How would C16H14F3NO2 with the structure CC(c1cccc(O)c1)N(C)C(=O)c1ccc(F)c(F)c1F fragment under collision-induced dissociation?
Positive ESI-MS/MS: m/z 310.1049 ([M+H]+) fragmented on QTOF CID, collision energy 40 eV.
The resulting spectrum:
#Mass	Relative intensity	ion
121.0652	100	C8H9O+
159.0057	60	C7H2F3O+
103.0544	25	C8H7+
93.0700	21	C7H9+
77.0385	18	C6H5+
91.0542	18	C7H7+
190.0481	13	C8H7F3NO+
172.0376	3	C8H5F3N+
Ion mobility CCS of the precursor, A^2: 165.1
